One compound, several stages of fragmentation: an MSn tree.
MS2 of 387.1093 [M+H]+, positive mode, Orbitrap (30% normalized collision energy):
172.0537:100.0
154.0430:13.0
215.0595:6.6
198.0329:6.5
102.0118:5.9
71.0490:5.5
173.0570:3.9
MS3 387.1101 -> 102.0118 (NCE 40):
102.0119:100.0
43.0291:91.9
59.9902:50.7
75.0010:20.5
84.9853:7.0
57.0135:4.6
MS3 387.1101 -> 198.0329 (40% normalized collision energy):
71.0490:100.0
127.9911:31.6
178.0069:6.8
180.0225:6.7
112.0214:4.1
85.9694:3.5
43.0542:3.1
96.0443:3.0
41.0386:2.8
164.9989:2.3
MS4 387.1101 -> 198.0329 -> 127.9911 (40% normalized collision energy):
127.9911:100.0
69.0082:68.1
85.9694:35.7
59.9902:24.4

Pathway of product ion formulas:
C16H18F3N4O2S+ -(C14H14F3NO2)-> C2H4N3S+
C16H18F3N4O2S+ -(C9H10F3N)-> C7H8N3O2S+ -(C4H6O)-> C3H2N3OS+
Chemical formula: C16H17F3N4O2S. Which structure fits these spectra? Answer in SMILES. CC(NC(=O)Nc1nnc(C2CCCO2)s1)c1cccc(C(F)(F)F)c1.
